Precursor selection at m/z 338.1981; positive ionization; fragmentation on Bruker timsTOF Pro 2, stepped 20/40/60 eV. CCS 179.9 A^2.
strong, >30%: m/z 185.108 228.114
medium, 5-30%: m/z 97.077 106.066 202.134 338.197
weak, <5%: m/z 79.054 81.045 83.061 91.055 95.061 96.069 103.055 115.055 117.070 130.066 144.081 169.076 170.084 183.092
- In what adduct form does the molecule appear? [M+H]+
- MONOISOTOPIC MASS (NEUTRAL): 337.1903
- State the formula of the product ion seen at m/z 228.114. C13H14N3O+
- Which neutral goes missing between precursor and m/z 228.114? C6H10N2
- Write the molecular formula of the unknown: C19H23N5O
- Hydrogen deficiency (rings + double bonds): 11
- What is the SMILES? Cn1ccnc1CC(NC(=O)NCCn1cccc1)c1ccccc1
